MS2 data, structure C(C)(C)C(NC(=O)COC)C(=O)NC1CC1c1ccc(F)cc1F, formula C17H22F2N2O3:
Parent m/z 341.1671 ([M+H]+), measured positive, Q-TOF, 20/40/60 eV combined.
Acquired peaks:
≤ 5 %: [116.1077 [C6H14NO+], 127.0361 [C7H5F2+], 133.0458]
5–30 %: [84.0817 [C5H10N+], 153.0518 [C9H7F2+], 170.0782 [C9H10F2N+], 172.0976 [C8H14NO3+]]
> 30 %: [144.1026 [C7H14NO2+]]
